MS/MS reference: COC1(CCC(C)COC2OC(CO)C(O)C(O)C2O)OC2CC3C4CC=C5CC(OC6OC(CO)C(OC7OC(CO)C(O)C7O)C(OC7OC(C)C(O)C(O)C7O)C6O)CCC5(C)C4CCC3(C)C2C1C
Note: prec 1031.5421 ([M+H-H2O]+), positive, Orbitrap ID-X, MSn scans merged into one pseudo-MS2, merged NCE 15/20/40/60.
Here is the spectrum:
(413.305, 100); (293.124, 90); (395.294, 55); (85.028, 34); (239.092, 32); (83.049, 30); (71.049, 25); (129.054, 24)
